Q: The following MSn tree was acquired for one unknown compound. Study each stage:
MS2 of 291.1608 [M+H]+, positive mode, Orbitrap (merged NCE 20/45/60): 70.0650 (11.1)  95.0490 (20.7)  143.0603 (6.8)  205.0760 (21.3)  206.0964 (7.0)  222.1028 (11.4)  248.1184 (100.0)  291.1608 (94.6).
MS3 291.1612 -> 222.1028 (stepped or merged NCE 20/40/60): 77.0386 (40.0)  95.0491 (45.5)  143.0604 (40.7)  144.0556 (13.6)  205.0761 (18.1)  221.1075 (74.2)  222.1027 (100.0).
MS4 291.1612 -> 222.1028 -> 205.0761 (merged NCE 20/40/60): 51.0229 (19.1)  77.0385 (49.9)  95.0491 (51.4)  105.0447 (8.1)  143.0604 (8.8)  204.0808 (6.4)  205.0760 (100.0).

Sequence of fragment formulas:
C18H19N4+ -(C4H7N)-> C14H12N3+ -(H3N)-> C14H9N2+
{"formula": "C18H18N4", "smiles": "c1ccc(-c2nc(N3CCNCC3)nc3ccccc23)cc1", "name": "4-phenyl-2-(piperazin-1-yl)quinazoline"}
